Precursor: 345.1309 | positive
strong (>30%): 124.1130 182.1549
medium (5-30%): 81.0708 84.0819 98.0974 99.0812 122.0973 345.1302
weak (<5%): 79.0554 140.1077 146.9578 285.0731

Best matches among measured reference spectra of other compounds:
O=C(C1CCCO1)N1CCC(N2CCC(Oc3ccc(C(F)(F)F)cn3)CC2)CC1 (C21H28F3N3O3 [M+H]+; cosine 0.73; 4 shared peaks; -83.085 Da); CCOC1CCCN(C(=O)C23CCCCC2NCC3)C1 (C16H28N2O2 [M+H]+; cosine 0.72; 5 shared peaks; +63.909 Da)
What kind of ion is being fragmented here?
[M+H]+
Candidate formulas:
C15H24N2O3S2 (+2.3 ppm), C12H20ClF3N4O2 (+2.7 ppm), C9H21ClN6O6 (+7.3 ppm); 78 CHNOPSFCl formulas within 10 ppm
Proposed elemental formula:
C15H24N2O3S2
Proposed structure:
CC1CCC(CN2CCC(NS(=O)(=O)c3cccs3)CC2)O1
Q: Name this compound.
N-{1-[(5-methyloxolan-2-yl)methyl]piperidin-4-yl}thiophene-2-sulfonamide
Instrument:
Bruker timsTOF Pro 2
Which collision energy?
40 eV
Collision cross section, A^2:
177.6
